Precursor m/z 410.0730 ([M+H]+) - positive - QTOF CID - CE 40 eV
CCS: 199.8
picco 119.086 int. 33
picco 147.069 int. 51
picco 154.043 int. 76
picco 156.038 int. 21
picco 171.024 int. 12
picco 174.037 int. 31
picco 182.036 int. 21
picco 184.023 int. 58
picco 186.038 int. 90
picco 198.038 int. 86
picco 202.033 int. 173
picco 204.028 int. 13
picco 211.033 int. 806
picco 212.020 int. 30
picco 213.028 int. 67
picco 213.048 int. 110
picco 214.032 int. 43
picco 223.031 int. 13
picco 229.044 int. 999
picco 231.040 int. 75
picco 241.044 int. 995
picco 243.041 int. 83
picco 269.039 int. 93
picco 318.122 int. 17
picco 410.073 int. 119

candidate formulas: C21H16ClN3O2S (+1.3 ppm), C15H17F2NO8S (+3.5 ppm), C12H14F6N3O4P (+7.6 ppm); 223 CHNOPSFCl formulas within 10 ppm
formula: C21H16ClN3O2S
fragments: 269.039 C14H9N2O2S+; 241.044 C13H9N2OS+; 229.044 C12H9N2OS+; 213.048 C12H9N2S+; 211.033 C12H7N2S+
smiles: Cc1ccc(Cl)cc1NC(=O)Cn1cnc2scc(-c3ccccc3)c2c1=O
